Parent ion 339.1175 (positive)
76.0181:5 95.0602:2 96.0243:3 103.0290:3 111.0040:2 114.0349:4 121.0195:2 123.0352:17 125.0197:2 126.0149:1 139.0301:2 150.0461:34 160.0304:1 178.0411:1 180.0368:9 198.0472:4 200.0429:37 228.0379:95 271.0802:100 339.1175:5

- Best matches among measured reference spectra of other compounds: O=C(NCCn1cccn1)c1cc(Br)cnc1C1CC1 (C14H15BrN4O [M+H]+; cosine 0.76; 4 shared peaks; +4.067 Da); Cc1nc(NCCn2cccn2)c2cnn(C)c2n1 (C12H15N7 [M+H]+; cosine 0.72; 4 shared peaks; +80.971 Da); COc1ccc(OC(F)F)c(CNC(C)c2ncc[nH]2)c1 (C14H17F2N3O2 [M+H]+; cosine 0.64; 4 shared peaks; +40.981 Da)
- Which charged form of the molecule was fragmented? [M+H]+
- Which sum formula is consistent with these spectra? C14H13F3N6O
- Write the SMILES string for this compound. C(CNC(=O)c1cnc2c(c1)c(C(F)(F)F)nn2C)n1cccn1
- MS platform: Orbitrap ID-X, MSn scans merged into one pseudo-MS2
- Collision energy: merged NCE 20/30/40/60
